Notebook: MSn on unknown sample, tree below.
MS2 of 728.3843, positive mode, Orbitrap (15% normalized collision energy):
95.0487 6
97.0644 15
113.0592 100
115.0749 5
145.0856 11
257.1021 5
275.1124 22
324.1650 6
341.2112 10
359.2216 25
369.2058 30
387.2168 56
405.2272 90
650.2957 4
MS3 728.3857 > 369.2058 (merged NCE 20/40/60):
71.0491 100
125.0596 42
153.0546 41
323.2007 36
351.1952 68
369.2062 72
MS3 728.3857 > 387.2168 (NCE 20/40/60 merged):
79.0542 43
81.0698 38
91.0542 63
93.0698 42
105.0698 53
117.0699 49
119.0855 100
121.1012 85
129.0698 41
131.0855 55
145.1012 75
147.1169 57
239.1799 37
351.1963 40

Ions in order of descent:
C36H58NO14+ -(C13H29NO10)-> C23H29O4+
C36H58NO14+ -(C13H27NO9)-> C23H31O5+
1. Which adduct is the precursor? [M+NH4]+
2. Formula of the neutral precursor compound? C36H54O14
3. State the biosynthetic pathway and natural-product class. Terpenoids > Steroids > Cardenolides
4. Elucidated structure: COC1CC(OC2CCC3(C=O)C4CCC5(C)C(C6=CC(=O)OC6)CCC5(O)C4CCC3(O)C2)OC(C)C1OC1OC(CO)C(O)C(O)C1O
5. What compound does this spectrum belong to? Strophanthin K
